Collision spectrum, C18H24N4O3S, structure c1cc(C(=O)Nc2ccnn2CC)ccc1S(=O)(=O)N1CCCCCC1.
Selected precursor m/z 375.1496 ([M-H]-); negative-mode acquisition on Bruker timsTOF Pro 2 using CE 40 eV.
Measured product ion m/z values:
strong (>30%): 213.0910 375.1492 [C18H23N4O3S-]
medium (5-30%): 139.9939 162.0598 [C6H12NO2S-] 238.0906 [C12H16NO2S-] 347.1174 [C16H19N4O3S-]
weak (<5%): 185.0596
CCS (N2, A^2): 197.1
